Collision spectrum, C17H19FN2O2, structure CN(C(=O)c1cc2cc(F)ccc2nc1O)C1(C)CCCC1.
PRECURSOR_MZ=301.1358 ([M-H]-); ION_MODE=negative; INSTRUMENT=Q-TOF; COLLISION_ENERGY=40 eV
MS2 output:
# M/Z	relative abundance	annotation
133.0333	0.123	C8H4FN-
161.0282	0.304	C9H4FNO-
162.0361	1.000	C9H5FNO-
191.0376	0.093
200.0376	0.071
218.0504	0.299	C11H7FN2O2-
219.0569	0.248
301.1376	0.074	C17H18FN2O2-
CCS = 173.1
